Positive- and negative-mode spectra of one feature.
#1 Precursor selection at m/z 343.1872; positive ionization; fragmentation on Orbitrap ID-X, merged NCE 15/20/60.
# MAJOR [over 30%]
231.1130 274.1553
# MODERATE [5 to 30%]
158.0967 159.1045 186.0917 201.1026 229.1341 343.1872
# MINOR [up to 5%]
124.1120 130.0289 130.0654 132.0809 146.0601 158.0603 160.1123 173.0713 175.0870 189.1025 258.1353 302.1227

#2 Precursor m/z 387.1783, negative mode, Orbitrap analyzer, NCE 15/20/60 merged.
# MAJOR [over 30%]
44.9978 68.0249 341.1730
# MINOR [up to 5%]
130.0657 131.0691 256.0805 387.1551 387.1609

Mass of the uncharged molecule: 342.1799 from 343.1872 as [M+H]+; 342.1801 from 387.1783 as [M+HCOO]-.
{"formula": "C17H22N6O2", "fragments": "from the [M+HCOO]- precursor, 341.1730 C17H21N6O2-, 68.0249 C2H2N3-", "smiles": "NC(=O)C1CCCN(c2ccc(C(=O)NCCn3cncn3)cc2)C1", "name": "1-(4-{[2-(1H-1,2,4-triazol-1-yl)ethyl]carbamoyl}phenyl)piperidine-3-carboxamide"}
